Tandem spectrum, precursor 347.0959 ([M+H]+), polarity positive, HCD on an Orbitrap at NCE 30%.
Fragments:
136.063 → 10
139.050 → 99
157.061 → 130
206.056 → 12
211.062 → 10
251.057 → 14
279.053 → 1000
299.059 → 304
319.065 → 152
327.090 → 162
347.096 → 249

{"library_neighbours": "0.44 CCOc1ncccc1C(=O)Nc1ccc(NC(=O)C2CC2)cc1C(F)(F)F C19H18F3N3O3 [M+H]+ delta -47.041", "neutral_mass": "346.0889", "candidate_formulas": "C15H19FO6S (0.0 ppm), C13H13F3N4O4 (-0.8 ppm), C10H17ClF6N2O2 (+1.0 ppm); 49 CHNOPSFCl formulas within 5 ppm", "formula": "C13H13F3N4O4", "neutral_losses": "FH (hydrogen fluoride) to 327.090; C2H4 (ethylene) to 319.065", "smiles": "CCOC(=O)c1cnn(-c2nc(OC)cc(OC)n2)c1C(F)(F)F"}
